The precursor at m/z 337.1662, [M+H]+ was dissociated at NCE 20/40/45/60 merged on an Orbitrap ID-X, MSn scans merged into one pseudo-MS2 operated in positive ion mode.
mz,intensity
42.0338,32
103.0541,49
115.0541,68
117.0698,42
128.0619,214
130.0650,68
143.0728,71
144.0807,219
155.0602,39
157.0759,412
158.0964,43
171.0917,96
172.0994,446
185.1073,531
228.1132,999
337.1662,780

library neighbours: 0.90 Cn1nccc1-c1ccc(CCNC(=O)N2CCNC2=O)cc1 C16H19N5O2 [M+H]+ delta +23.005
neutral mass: 336.1586
formula: C19H20N4O2
fragments: 228.1132 C13H14N3O+, 185.1073 C12H13N2+, 172.0994 C11H12N2+
smiles: Cn1nccc1-c1ccc(CCNC(=O)c2cc(C3CC3)on2)cc1
